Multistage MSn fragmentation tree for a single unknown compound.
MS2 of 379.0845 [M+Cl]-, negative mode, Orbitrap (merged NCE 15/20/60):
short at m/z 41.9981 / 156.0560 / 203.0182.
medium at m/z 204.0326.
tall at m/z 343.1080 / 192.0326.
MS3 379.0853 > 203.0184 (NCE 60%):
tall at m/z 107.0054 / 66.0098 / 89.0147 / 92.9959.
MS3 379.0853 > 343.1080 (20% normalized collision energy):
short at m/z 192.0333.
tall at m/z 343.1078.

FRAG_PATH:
C16H17Cl2N6O- -(ClH)-> C16H16ClN6O-
- Assigned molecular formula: C16H17ClN6O
- Can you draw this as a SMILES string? Cc1nn(C)cc1C(=O)NCCc1nc(-c2ccc(Cl)cc2)n[nH]1
